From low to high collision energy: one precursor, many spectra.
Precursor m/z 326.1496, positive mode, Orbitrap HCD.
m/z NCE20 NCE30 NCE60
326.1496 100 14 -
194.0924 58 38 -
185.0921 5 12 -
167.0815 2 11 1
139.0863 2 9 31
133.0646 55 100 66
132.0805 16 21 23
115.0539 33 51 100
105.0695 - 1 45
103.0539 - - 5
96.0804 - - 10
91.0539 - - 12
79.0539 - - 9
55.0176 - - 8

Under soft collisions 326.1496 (C18H20N3O3+) leads; under hard collisions 115.0539 (C9H7+) leads.
{"adduct": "[M+H-H2O]+", "fragments": "194.0924 C9H12N3O2+, 167.0815 C8H11N2O2+, 139.0863 C7H11N2O+, 133.0646 C9H9O+, 132.0805 C9H10N+, 115.0539 C9H7+, 105.0695 C8H9+, 91.0539 C7H7+", "formula": "C18H21N3O4", "smiles": "O=C(CN1C(=O)NC2(CCCC2)C1=O)NC1c2ccccc2CC1O"}
